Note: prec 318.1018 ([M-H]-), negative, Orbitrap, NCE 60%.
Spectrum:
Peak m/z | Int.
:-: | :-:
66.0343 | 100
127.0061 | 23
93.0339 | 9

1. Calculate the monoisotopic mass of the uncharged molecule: 319.1088
2. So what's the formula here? C16H18ClN3O2
3. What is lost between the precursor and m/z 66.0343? C12H13ClN2O2
4. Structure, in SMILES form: O=C(CC1(n2cccc2)CCOCC1)Nc1ccc(Cl)cn1
